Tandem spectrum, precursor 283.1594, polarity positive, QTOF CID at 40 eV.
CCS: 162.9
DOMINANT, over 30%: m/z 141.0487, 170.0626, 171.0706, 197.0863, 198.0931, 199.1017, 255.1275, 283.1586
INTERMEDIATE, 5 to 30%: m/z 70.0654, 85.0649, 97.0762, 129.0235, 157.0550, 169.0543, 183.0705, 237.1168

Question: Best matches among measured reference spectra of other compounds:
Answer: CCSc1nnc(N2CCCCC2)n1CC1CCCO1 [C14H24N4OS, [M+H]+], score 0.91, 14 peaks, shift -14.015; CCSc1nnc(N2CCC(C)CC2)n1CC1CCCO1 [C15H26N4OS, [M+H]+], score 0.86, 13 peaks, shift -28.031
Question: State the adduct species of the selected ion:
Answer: [M+H]+
Question: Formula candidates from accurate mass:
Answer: C10H23FN4O2S (-1.6 ppm), C13H22N4OS (+2.4 ppm), C8H17F3N8 (-2.5 ppm), C18H19FN2 (-3.9 ppm), C10H20F2N4O3 (+6.3 ppm); 17 CHNOPSFCl formulas within 10 ppm
Question: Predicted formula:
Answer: C13H22N4OS
Question: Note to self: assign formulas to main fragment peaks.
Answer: 199.1017 C8H15N4S+, 197.0863 C8H13N4S+, 171.0706 C6H11N4S+
Question: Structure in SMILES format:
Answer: O1CCCC1Cn1c(SCC)nnc1N1CCCC1
